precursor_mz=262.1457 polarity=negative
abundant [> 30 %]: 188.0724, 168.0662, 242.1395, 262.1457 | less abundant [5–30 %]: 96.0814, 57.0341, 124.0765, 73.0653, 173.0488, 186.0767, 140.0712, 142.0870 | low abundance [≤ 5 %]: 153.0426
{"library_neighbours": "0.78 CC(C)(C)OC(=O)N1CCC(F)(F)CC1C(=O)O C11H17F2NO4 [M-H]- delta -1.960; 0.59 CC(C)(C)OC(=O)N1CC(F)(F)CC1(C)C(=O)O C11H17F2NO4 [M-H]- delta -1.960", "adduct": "[M-H]-", "candidate_formulas": "C8H21N7OS (+0.6 ppm), C12H22FNO4 (-1.2 ppm), C15H21NO3 (+3.2 ppm), C13H23F2NS (+4.0 ppm)", "formula": "C12H22FNO4", "fragments": "242.1395 C12H20NO4-; 188.0724 C8H11FNO3-; 168.0662 C8H10NO3-; 96.0814 C6H10N-; 57.0341 C3H5O-", "neutral_losses": "FH (hydrogen fluoride) to 242.1395", "smiles": "CN(C(=O)OC(C)(C)C)C(CC(C)(C)F)C(=O)O", "instrument": "Orbitrap ID-X", "collision_energy": "stepped or merged NCE 20/30/60"}
